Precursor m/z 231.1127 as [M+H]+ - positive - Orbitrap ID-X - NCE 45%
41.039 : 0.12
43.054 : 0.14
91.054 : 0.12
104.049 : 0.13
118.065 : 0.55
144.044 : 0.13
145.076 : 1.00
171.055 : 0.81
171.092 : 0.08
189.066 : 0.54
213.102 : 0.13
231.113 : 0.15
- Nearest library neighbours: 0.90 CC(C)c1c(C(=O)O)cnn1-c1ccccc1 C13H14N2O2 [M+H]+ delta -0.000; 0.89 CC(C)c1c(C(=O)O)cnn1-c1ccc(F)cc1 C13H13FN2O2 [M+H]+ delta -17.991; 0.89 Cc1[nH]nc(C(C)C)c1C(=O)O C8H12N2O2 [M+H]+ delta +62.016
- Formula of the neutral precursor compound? C13H14N2O2
- Anyone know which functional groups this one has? carboxylic acid; benzene ring; pyrazole
- SMILES: C(=O)(O)c1cn(-c2ccccc2)nc1C(C)C
